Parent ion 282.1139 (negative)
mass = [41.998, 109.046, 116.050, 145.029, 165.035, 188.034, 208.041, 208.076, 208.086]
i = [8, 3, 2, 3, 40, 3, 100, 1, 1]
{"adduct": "[M-H]-", "neutral_mass": "283.1220", "candidate_formulas": "C9H19ClFN5O2 (+0.2 ppm), C12H20F3NOS (-2.1 ppm), C14H18FNO4 (-2.9 ppm), C12H18ClN5O (+4.2 ppm); 13 CHNOPSFCl formulas within 5 ppm", "formula": "C14H18FNO4", "smiles": "CC(C)(C)OC(=O)NC(Cc1ccccc1F)C(=O)O", "instrument": "Orbitrap ID-X", "collision_energy": "NCE 20"}
